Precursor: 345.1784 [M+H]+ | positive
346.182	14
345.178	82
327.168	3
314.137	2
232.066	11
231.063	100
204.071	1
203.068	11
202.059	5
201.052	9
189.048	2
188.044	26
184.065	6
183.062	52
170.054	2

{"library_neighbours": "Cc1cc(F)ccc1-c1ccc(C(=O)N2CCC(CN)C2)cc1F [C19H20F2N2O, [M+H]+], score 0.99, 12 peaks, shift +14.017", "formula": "C20H22F2N2O", "precursor_ion": "C20H23F2N2O+", "fragments": "327.168 C20H21F2N2+; 231.063 C14H9F2O+; 203.068 C13H9F2+; 202.059 C13H8F2+; 201.052 C13H7F2+; 188.044 C12H6F2+", "smiles": "c1cc(F)cc(C)c1-c1ccc(C(=O)N2CCC(CNC)C2)cc1F", "instrument": "Bruker timsTOF Pro 2", "collision_energy": "stepped 20/40/60 eV", "ccs": "190.5"}
